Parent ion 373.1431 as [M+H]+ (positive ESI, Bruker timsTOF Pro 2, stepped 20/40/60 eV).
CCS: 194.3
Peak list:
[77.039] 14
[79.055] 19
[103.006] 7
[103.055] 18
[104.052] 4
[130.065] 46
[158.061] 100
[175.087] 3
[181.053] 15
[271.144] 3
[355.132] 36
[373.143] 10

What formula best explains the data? C19H21ClN4O2. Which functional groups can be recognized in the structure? amide, alcohol, nitrile, benzene ring, pyrazole, aryl chloride. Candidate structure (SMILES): n1(CC2CC(O)C(NC(=O)c3c(C)cc(C#N)cc3C)C2)cc(Cl)cn1.
